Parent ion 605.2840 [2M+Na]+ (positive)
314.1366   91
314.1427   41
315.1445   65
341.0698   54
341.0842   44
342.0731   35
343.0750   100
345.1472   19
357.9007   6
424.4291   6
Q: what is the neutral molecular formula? C16H21NO4. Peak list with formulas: 314.1366 C16H21NNaO4+. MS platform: Bruker timsTOF Pro 2. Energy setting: 40 eV. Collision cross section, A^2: 235.9.
